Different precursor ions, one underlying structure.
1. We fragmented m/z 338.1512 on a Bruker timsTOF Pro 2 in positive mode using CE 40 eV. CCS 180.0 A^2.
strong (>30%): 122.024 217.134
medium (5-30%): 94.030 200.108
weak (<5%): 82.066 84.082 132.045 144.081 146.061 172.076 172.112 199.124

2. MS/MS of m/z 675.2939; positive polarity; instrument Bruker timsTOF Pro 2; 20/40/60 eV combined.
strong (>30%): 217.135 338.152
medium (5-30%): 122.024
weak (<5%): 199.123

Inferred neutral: 337.1439 from 338.1512 as [M+H]+; 337.1433 from 675.2939 as [2M+H]+
- What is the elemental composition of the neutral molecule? C19H19N3O3
- Fragment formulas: from the [2M+H]+ precursor, 338.152 C19H20N3O3+; 217.135 C13H17N2O+; 122.024 C6H4NO2+
- Assigned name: 3-[1-(2-hydroxypyridine-3-carbonyl)piperidin-4-yl]-2,3-dihydro-1H-indol-2-one
- Structure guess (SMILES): O=C1Nc2ccccc2C1C1CCN(C(=O)c2cccnc2O)CC1
